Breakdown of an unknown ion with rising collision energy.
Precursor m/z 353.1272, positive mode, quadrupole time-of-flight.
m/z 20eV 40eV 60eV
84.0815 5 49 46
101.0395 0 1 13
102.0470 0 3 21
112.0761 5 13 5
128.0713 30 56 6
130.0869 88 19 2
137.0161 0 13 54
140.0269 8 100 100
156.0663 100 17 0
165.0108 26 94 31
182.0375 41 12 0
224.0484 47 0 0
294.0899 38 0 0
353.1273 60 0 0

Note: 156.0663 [C7H10NO3+] is the top peak at low CE, replaced by 140.0269 [C7H7ClN+] once the energy is high.
The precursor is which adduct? [M+H]+. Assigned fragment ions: 294.0899 C15H17ClNO3+, 224.0484 C11H11ClNO2+, 182.0375 C9H9ClNO+, 165.0108 C9H6ClO+, 156.0663 C7H10NO3+, 140.0269 C7H7ClN+, 137.0161 C8H6Cl+, 130.0869 C6H12NO2+. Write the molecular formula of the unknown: C17H21ClN2O4. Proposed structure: CC(=O)NC(CC(=O)N1CCC(C)(C(=O)O)C1)c1ccc(Cl)cc1.
